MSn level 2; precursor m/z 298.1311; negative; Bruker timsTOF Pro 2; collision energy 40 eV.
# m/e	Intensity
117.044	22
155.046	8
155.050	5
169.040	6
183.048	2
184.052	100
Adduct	[M-H]-
Formula	C15H17N5O2
Name	6-(2-hydroxy-3-methylbutyl)-3-phenyl-3H,6H,7H-[1,2,3]triazolo[4,5-d]pyrimidin-7-one
Smiles	CC(C)C(O)Cn1cnc2c(nnn2-c2ccccc2)c1=O
